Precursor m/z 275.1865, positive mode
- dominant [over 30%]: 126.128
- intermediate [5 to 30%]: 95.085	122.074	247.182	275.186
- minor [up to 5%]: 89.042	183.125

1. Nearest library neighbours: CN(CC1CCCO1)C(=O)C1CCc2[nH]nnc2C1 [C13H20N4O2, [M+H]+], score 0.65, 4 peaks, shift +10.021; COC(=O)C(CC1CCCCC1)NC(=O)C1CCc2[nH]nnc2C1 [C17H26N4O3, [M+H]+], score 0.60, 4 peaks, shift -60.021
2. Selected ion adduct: [M+H-CH3OH]+
3. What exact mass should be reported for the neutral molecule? 306.2056
4. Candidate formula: C16H26N4O2
5. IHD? 6
6. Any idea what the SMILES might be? COC1(C)CC(N(C)C(=O)C2CCc3[nH]nnc3C2)C1(C)C
7. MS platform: Bruker timsTOF Pro 2
8. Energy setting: 20 eV
9. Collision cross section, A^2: 167.8
